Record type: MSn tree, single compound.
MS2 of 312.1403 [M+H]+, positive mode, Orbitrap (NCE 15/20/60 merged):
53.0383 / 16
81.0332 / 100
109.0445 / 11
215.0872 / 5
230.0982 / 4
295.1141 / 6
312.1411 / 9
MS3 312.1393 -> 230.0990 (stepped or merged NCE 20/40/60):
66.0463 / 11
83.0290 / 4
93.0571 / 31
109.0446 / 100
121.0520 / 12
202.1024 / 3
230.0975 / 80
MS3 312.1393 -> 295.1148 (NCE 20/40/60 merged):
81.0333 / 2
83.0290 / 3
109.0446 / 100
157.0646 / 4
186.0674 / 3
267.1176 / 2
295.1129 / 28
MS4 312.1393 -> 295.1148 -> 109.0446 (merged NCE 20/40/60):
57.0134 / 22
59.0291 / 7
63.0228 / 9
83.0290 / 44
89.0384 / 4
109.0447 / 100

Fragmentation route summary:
C19H19FNO2+ -(C5H6O)-> C14H13FNO+
C19H19FNO2+ -(H3N)-> C19H16FO2+ -(C12H10O2)-> C7H6F+
Molecular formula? C19H18FNO2
Proposed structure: Fc1ccccc1COc1cccc(CNCc2ccco2)c1
